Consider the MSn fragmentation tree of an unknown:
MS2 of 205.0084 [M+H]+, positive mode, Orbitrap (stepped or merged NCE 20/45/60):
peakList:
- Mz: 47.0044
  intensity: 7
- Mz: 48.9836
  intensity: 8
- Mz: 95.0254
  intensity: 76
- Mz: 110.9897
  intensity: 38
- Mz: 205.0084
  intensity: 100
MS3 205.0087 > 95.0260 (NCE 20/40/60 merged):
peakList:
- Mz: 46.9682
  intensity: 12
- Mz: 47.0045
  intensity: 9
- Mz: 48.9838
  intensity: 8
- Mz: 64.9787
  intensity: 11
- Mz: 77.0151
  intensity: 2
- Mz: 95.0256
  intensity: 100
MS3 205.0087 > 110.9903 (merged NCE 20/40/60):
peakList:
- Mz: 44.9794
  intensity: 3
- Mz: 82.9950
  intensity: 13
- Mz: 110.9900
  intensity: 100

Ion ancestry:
C7H10O3PS+ -(C2H7O2P)-> C5H3OS+
Q: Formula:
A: C7H9O3PS
Q: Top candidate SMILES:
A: CP(C)(=O)c1ccc(C(=O)O)s1
